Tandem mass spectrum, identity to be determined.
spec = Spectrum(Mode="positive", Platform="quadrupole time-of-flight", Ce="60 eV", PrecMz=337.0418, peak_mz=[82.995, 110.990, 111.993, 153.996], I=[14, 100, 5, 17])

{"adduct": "[M+H]+", "formula": "C15H13ClN2O3S", "smiles": "CC1CN(C(=O)c2ccc(C(N)=O)s2)c2cccc(Cl)c2O1"}
